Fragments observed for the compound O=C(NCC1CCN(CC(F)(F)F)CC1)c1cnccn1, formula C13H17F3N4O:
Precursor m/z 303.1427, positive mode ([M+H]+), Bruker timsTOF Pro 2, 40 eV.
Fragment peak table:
strong (>30%): 180.0997 [C8H13F3N+]
medium (5-30%): 79.0291 [C4H3N2+] 81.0696 [C6H9+] 107.0242 [C5H3N2O+] 112.0369 [C3H5F3N+] 126.0529 [C4H7F3N+] 136.0510 [C6H6N3O+] 138.0519 [C5H7F3N+] 152.0680 [C6H9F3N+]
weak (<5%): 69.0699 [C5H9+] 79.0540 [C6H7+] 92.0308 [C3H4F2N+] 110.0215 [C3H3F3N+] 124.0516 [C5H6N3O+] 151.0589 178.0840 [C8H11F3N+]
